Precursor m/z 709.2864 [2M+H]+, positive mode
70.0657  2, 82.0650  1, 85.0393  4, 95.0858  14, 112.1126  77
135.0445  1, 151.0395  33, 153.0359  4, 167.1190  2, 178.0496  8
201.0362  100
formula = C17H20F2N2O4
precursor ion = C34H41F4N4O8+
fragments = 201.0362 C9H7F2O3+; 178.0496 C9H8NO3+; 151.0395 C8H7O3+; 112.1126 C7H14N+; 95.0858 C7H11+
smiles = O=C(NCc1cc2c(cc1OC(F)F)OCO2)NCC1(C2CC2)CC1
instrument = Bruker timsTOF Pro 2
collision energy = 60 eV
ccs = 257.3
